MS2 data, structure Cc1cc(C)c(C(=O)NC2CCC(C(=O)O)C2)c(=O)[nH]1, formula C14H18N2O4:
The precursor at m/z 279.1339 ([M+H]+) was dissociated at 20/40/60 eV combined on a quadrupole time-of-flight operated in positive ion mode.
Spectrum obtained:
BIG PEAKS:
150.056 [C8H8NO2+]
MID-SIZE PEAKS:
94.066 [C6H8N+], 149.072 [C8H9N2O+], 279.134 [C14H19N2O4+]
SMALL PEAKS:
168.066
